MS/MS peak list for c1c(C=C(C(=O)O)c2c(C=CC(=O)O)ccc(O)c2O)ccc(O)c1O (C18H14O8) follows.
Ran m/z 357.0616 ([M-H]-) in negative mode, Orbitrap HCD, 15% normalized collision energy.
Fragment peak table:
269.081 | 100%
159.045 | 30%
109.029 | 39%
